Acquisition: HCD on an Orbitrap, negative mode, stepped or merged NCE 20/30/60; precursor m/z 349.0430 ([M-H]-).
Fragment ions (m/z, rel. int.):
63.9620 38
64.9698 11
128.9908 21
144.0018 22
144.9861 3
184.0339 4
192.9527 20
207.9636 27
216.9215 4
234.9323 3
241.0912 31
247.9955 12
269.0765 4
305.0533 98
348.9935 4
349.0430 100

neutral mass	350.0503
fragments	305.0533 C12H15ClFN2O2S-, 207.9636 C6H4ClFNO2S-, 63.9620 O2S-
neutral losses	CO2 (carbon dioxide) to 305.0533
formula	C13H16ClFN2O4S
rdbe	6
groups	carboxylic acid, tertiary amine, sulfonamide, benzene ring, piperidine, aryl fluoride, aryl chloride
smiles	Clc1cc(F)cc(S(=O)(=O)NC2CCN(CC(=O)O)CC2)c1
